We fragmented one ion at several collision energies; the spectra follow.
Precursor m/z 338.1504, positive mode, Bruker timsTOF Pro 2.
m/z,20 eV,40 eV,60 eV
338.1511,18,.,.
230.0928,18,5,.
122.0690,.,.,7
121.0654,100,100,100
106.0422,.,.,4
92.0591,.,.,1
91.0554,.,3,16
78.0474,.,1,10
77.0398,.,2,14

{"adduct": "[M+H]+", "fragments": "230.0928 C12H12N3O2+; 121.0654 C8H9O+; 91.0554 C7H7+; 77.0398 C6H5+", "formula": "C19H19N3O3", "smiles": "COc1ccc(CNc2nccn(-c3ccc(OC)cc3)c2=O)cc1", "name": "1-(4-methoxyphenyl)-3-{[(4-methoxyphenyl)methyl]amino}-1,2-dihydropyrazin-2-one"}
